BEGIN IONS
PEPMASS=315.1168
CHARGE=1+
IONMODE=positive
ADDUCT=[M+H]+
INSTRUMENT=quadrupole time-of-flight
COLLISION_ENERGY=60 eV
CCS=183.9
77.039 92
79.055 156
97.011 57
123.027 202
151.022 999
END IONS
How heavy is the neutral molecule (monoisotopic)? 314.1089. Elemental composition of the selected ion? C17H19N2O2S+. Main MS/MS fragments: 151.022 C8H7OS+; 123.027 C7H7S+; 79.055 C6H7+. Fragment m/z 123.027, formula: C7H7S+. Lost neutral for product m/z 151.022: C9H12N2O. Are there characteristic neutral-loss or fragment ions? 77.039 = phenyl. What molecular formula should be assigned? C17H18N2O2S. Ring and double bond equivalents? 10. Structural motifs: amide; benzene ring; thiophene. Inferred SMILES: CCNC(=O)c1cccc(NC(=O)c2cc3c(s2)CCC3)c1.
